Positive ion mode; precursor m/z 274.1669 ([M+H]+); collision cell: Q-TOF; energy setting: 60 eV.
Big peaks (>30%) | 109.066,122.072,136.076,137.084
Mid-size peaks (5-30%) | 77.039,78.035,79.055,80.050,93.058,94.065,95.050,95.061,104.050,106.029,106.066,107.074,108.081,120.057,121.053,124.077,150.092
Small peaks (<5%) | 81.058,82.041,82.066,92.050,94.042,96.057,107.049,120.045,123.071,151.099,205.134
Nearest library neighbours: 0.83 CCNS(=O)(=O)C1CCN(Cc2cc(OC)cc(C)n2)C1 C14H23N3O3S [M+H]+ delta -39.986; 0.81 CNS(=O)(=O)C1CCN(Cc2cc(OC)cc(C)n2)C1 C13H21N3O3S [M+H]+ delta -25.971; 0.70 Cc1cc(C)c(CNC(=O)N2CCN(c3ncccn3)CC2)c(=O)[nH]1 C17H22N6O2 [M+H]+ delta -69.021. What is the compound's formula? C14H19N5O. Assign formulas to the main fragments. 137.084 C6H9N4+; 136.076 C8H10NO+; 122.072 C6H8N3+; 121.053 C5H5N4+; 108.081 C7H10N+; 94.065 C6H8N+; 93.058 C6H7N+; 77.039 C6H5+. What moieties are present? methoxy; tertiary amine; pyridine; pyrrolidine. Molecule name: 4-methoxy-2-methyl-6-{[(2S)-2-(1H-1,2,4-triazol-5-yl)pyrrolidin-1-yl]methyl}pyridine. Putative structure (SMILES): COc1cc(C)nc(CN2CCCC2c2ncn[nH]2)c1.
